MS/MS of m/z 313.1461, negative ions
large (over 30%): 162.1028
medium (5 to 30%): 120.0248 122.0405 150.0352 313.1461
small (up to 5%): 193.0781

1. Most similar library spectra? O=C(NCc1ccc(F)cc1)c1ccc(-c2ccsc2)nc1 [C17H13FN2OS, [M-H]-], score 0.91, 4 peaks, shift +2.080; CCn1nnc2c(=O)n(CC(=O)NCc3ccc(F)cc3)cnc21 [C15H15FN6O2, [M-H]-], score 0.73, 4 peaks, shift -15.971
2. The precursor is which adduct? [M-H]-
3. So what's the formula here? C17H19FN4O
4. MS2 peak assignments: 193.0781 C10H10FN2O-; 162.1028 C9H12N3-; 122.0405 C7H5FN-
5. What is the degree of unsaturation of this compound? 10
6. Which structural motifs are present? urea, benzene ring, pyrazole, aryl fluoride
7. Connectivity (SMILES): C1CC1c1cc2n(n1)CCN(C(=O)NCc1ccc(F)cc1)C2
8. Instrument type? Orbitrap ID-X
9. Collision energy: 20% (normalized)
